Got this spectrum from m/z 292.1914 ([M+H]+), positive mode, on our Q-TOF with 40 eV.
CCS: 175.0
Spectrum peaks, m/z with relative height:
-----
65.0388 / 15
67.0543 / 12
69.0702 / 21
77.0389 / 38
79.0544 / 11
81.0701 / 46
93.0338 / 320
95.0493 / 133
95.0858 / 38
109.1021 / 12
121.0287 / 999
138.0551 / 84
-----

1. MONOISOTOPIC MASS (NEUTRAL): 291.1834
2. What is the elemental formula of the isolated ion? C17H26NO3+
3. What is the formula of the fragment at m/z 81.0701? C6H9+
4. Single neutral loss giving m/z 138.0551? C10H18O
5. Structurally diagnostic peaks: 77.0389 = phenyl
6. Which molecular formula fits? C17H25NO3
7. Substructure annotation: amide; phenol; benzene ring
8. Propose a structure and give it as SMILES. C1COCCC1CC(C)(C)CNC(=O)c1cccc(O)c1
